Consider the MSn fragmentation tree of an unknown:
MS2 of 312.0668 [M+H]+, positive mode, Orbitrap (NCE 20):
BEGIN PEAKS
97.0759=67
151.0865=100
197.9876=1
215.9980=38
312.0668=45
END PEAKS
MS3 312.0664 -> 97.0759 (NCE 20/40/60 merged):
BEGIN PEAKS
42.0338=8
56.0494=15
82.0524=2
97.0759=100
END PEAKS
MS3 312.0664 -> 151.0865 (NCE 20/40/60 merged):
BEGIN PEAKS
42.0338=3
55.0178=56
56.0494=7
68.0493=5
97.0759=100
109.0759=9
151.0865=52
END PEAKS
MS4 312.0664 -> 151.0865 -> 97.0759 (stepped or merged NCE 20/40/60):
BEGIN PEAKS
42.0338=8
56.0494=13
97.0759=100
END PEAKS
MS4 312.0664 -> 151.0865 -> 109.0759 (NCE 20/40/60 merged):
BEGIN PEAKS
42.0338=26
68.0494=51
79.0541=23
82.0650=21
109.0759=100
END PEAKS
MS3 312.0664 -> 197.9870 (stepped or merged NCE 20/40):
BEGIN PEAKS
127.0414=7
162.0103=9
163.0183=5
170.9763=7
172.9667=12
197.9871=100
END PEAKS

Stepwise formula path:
C14H16Cl2N3O+ -(C9H7Cl2NO)-> C5H9N2+
C14H16Cl2N3O+ -(C6H5Cl2N)-> C8H11N2O+ -(C3H2O)-> C5H9N2+
C14H16Cl2N3O+ -(C6H5Cl2N)-> C8H11N2O+ -(C2H2O)-> C6H9N2+
C14H16Cl2N3O+ -(C5H10N2O)-> C9H6Cl2N+
What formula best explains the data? C14H15Cl2N3O. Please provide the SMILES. Cc1cc(C)n(CCC(=O)Nc2cc(Cl)cc(Cl)c2)n1. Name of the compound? N-(3,5-dichlorophenyl)-3-(3,5-dimethyl-1H-pyrazol-1-yl)propanamide.
